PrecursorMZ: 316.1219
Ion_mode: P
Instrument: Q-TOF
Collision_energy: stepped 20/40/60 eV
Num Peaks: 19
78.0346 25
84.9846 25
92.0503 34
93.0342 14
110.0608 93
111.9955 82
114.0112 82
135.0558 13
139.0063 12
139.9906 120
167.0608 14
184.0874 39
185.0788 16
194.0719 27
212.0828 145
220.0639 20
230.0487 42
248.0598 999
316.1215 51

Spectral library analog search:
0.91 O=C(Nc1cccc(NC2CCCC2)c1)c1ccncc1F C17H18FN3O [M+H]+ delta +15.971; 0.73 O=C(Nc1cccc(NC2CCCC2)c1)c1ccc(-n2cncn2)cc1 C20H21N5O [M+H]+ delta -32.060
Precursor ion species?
[M+H]+
MONOISOTOPIC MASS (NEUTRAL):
315.1138
Molecular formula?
C17H18ClN3O
Structure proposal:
C1CCC(Nc2cccc(NC(=O)c3ccncc3Cl)c2)C1
What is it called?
3-chloro-N-[3-(cyclopentylamino)phenyl]pyridine-4-carboxamide
